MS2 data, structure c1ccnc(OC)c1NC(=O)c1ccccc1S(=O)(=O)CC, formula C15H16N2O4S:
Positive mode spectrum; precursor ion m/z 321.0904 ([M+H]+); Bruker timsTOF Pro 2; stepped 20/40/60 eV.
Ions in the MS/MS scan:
197.028 100 C9H9O3S+
168.996 98 C7H5O3S+
321.091 29 C15H17N2O4S+
104.026 13 C7H4O+
151.993 7 C7H4O2S+
212.059 6 C12H8N2O2+
81.045 6 C4H5N2+
97.011 5 C5H5S+
